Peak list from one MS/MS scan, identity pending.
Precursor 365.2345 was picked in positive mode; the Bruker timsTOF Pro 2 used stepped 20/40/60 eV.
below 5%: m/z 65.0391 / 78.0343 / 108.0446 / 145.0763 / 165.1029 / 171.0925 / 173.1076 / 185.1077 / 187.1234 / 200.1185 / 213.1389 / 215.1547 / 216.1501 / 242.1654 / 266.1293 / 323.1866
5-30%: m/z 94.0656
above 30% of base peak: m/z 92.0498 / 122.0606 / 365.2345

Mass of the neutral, [M+H]+ basis: 365.2345 - 1.0073 = 364.2272 Da
With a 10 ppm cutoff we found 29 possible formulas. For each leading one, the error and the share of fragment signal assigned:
C19H29FN4O2 -0.6 ppm, 96%
C20H33N2O2P -2.0 ppm, 94%
C22H28N4O +2.5 ppm, 99%
C19H32N4OS -6.8 ppm, 96%
Top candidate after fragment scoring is C22H28N4O at +2.5 ppm with RDBE 11.
How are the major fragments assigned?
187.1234 C12H15N2+, loss of C10H14N2O
173.1076 C11H13N2+, loss of C11H16N2O
145.0763 C9H9N2+, loss of C13H20N2O
122.0606 C7H8NO+, loss of C15H21N3
94.0656 C6H8N+, loss of C16H21N3O
92.0498 C6H6N+, loss of C16H23N3O
Cleavage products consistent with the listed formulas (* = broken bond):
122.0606 *Cc1cccnc1OC
92.0498 *Cc1cccnc1*
The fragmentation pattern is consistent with COc1ncccc1CN1CCCC(c2nc3ccccc3n2C(C)C)C1, formula C22H28N4O.
